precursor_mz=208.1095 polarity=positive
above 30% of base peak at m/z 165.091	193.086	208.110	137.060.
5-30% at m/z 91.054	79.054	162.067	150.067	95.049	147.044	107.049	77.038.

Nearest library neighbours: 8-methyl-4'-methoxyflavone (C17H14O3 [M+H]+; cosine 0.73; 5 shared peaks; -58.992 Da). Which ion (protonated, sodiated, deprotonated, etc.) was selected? [M]+. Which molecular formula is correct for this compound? C12H16O3. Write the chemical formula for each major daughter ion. 193.086 C11H13O3+; 165.091 C10H13O2+; 137.060 C8H9O2+. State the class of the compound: Benzenoids > Phenol ethers > Anisoles. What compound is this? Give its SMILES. C(=CC)c1cc(OC)c(OC)cc1OC. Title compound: alpha-Asarone. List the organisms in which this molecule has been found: Acorus calamus, Acorus gramineus and 28 more. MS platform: Orbitrap ID-X, MSn scans merged into one pseudo-MS2. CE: stepped or merged NCE 20/30/40/60.
